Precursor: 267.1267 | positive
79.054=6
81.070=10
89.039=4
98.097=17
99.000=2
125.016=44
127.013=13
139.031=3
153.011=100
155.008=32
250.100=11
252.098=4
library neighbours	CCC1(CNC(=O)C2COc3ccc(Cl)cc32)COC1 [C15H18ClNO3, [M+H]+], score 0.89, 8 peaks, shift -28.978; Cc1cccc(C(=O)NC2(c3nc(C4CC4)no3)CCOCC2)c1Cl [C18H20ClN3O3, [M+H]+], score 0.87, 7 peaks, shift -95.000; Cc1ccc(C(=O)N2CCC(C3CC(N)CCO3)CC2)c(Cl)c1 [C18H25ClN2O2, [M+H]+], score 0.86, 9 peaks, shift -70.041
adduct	[M+H]+
formula	C14H19ClN2O
fragments	250.100 C14H17ClNO+; 153.011 C8H6ClO+; 125.016 C7H6Cl+; 98.097 C6H12N+; 81.070 C6H9+
diagnostic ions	125.016 = chlorobenzyl
smiles	Cc1cc(C(=O)N2CCCCC2CN)ccc1Cl
instrument	Bruker timsTOF Pro 2
collision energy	40 eV
ccs	166.9
